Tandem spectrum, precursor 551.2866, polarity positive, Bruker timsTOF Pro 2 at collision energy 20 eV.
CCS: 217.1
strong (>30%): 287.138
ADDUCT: [2M+Na]+
FORMULA: C14H20N2O3
RDBE: 6
